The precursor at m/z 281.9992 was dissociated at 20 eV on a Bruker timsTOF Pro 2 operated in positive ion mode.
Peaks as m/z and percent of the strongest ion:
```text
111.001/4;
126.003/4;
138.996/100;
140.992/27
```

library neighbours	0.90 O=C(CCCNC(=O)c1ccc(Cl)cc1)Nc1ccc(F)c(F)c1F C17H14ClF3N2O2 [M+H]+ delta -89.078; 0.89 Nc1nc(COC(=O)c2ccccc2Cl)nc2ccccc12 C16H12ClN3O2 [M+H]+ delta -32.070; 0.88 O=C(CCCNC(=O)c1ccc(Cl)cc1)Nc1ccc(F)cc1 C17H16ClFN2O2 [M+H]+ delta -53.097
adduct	[M+H]+
neutral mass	280.9913
formula	C12H8ClNO3S
precursor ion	C12H9ClNO3S+
fragments	138.996 C7H4ClO+, 126.003 C5H4NOS+, 111.001 C6H4Cl+
rdbe	9
smiles	O=C(O)c1csc(NC(=O)c2ccc(Cl)cc2)c1
